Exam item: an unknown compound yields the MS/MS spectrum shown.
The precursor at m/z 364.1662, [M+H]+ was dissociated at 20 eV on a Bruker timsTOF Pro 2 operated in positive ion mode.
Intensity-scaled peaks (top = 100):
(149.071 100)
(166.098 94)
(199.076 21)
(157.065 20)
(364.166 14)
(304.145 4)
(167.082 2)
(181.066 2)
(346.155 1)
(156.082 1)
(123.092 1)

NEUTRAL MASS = 363.1583
FORMULA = C21H21N3O3
RDBE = 13
GROUPS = carboxylic acid, amide, benzene ring, pyrazole
SMILES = O=C(O)CC(NC(=O)c1cnn2c1CCCC2)c1ccc2ccccc2c1
NAME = (3S)-3-(naphthalen-2-yl)-3-({4H,5H,6H,7H-pyrazolo[1,5-a]pyridin-3-yl}formamido)propanoic acid
